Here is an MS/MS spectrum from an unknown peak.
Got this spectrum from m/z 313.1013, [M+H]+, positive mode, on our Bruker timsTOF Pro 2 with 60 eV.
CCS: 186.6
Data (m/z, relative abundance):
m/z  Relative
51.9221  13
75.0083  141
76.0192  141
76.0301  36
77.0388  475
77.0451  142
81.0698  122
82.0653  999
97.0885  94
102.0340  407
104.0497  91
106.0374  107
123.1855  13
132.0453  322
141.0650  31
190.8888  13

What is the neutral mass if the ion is [M+H]+? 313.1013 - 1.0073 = 312.0940 Da.
Of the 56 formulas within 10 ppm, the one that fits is C14H17FN2O3S (-1.2 ppm, RDBE 7).
Given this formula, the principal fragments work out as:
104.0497 C7H6N+, loss of C7H12FNO3S
102.0340 C7H4N+, loss of C7H14FNO3S
97.0885 C6H11N+, loss of C8H7FNO3S
82.0653 C5H8N+, loss of C9H10FNO3S
81.0698 C6H9+, loss of C8H9FN2O3S
77.0388 C6H5+, loss of C8H13FN2O3S; phenyl
What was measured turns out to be CC1(F)CCCN(S(=O)(=O)Cc2noc3ccccc23)C1, i.e. C14H17FN2O3S.
